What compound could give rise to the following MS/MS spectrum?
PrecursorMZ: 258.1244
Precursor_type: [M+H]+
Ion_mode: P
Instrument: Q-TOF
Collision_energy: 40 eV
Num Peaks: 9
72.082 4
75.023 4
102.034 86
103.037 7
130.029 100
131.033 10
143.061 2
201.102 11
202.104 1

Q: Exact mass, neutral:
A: 257.1164
Q: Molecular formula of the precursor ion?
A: C14H16N3O2+
Q: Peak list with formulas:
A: 201.102 C12H13N2O+; 130.029 C8H4NO+; 102.034 C7H4N+
Q: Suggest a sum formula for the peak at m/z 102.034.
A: C7H4N+
Q: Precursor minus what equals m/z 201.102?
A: C2H3NO
Q: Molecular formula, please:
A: C14H15N3O2
Q: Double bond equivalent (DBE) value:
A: 9
Q: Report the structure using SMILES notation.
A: C(#N)c1cccc(C(=O)N2CC(=O)N(C)C(C)C2)c1
